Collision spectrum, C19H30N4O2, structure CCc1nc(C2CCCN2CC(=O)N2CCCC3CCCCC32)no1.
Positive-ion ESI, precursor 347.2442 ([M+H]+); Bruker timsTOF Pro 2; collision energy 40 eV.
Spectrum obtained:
strong (>30%): 70.065 82.065 180.114
medium (5-30%): 84.081 124.087 138.128 249.197
weak (<5%): 152.144
